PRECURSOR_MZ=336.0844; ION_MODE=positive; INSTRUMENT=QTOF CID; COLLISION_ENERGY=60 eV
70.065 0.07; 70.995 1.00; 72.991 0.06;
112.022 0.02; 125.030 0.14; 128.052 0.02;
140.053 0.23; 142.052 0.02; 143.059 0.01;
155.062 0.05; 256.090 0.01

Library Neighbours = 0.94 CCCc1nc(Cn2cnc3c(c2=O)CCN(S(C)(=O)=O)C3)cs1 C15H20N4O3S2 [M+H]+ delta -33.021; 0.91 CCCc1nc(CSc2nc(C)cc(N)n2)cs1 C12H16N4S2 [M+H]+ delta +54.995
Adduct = [M+H]+
Candidate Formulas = C15H17N3O2S2 (+2.7 ppm), C12H13ClF3N5O (+3.1 ppm), C14H19ClFNO3S (+3.9 ppm), C15H12ClF2N5 (+6.5 ppm); 88 CHNOPSFCl formulas within 10 ppm
Formula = C15H17N3O2S2
Precursor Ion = C15H18N3O2S2+
Groups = aniline nitrogen, nitrile, sulfonamide, benzene ring, thiazole
Smiles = CCCc1nc(CN(c2cccc(C#N)c2)S(C)(=O)=O)cs1
